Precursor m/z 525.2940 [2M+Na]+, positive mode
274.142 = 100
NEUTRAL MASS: 251.1521
FORMULA: C14H21NO3
RDBE: 5
INSTRUMENT: Bruker timsTOF Pro 2
COLLISION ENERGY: 20 eV
CCS: 236.4
